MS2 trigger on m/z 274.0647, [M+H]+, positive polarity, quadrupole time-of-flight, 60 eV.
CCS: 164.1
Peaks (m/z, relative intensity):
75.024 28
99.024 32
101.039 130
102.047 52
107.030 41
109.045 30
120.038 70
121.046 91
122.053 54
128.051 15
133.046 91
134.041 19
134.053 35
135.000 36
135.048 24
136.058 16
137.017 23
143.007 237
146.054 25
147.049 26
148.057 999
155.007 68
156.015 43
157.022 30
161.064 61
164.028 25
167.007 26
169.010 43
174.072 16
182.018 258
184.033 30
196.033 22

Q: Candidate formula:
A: C12H13ClFNO3
Q: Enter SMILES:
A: O=C(O)CN1CCOC(c2ccc(F)c(Cl)c2)C1
